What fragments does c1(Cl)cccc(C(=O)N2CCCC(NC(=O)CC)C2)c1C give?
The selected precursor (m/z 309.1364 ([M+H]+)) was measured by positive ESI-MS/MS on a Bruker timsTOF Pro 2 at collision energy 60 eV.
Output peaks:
84.0810:20[C5H10N+] 89.0388:273[C7H5+] 98.9998:119 125.0156:999[C7H6Cl+] 153.0106:155[C8H6ClO+]
Ion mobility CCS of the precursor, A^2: 169.7
